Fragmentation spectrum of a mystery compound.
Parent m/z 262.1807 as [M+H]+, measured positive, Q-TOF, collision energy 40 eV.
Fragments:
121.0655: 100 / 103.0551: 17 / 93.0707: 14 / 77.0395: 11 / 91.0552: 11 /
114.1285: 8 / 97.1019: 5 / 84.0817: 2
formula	C16H23NO2
groups	amide; phenol; benzene ring; piperidine
smiles	CC(C(=O)N1CCCC(C)C1C)c1cccc(O)c1
